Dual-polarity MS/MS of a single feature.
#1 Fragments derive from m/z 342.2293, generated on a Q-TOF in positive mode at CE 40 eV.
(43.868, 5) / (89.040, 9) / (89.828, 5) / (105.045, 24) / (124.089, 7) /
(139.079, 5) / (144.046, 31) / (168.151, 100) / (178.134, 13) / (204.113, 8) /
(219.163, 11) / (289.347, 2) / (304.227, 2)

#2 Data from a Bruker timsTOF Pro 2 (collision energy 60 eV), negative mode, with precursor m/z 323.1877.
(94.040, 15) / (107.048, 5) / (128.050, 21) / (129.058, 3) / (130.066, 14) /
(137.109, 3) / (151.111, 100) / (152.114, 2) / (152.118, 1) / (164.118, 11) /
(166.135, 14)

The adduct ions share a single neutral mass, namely 324.1955 from 342.2293 as [M+NH4]+; 324.1950 from 323.1877 as [M-H]-.
Which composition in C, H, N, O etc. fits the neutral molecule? C19H24N4O. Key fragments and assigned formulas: from the [M+NH4]+ precursor, 178.134 C10H16N3+, 168.151 C9H18N3+, 124.089 C6H10N3+, 105.045 C6H5N2+. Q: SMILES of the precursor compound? CC(C)CCc1cc(NC(=O)Cc2c[nH]c3ccccc23)n(C)n1. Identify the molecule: 2-(1H-indol-3-yl)-N-[1-methyl-3-(3-methylbutyl)-1H-pyrazol-5-yl]acetamide.
